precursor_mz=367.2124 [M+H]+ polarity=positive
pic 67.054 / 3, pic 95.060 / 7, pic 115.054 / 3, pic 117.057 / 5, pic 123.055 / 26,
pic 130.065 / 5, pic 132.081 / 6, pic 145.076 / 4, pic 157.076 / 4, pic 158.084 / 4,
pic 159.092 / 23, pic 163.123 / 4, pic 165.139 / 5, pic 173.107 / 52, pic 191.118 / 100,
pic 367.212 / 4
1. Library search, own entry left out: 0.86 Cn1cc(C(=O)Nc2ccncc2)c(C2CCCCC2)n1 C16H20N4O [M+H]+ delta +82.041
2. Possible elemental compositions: C16H27ClN8 (+1.1 ppm), C21H26N4O2 (-1.2 ppm), C14H26N10S (-3.1 ppm), C14H31FN6S2 (+4.3 ppm); 21 CHNOPSFCl formulas within 5 ppm
3. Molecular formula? C21H26N4O2
4. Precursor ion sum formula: C21H27N4O2+
5. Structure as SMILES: Cn1cc(C(=O)NCCC2C(=O)Nc3ccccc32)c(C2CCCCC2)n1
6. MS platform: Orbitrap ID-X, MSn scans merged into one pseudo-MS2
7. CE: merged NCE 20/30/40/60
